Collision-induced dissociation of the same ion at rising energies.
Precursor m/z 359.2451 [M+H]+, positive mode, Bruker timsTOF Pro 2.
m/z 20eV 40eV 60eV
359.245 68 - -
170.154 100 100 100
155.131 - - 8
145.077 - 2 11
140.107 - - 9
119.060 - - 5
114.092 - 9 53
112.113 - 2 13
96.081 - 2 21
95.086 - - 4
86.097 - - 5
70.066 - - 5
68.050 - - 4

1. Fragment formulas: 170.154 C10H20NO+; 145.077 C9H9N2+; 114.092 C6H12NO+; 112.113 C7H14N+; 96.081 C6H10N+
2. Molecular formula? C20H30N4O2
3. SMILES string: Cc1cccn2cc(CNC(=O)C(C(C)C)N3CC(C)OC(C)C3)nc12
